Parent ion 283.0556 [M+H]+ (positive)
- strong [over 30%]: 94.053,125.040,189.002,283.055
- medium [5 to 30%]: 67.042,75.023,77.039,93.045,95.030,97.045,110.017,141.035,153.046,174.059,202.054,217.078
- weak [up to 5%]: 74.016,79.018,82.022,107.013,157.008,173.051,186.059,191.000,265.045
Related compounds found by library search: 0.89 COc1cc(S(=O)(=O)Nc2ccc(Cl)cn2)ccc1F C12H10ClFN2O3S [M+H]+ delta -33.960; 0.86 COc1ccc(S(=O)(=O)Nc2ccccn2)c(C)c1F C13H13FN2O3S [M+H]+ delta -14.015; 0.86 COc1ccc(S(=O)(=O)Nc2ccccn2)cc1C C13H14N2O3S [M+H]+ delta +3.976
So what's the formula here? C12H11FN2O3S
Substructure-indicative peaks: 77.039 = phenyl
Which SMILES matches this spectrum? COc1cc(S(=O)(=O)Nc2ccccn2)ccc1F
Instrument: Bruker timsTOF Pro 2
CE: stepped 20/40/60 eV
CCS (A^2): 159.9
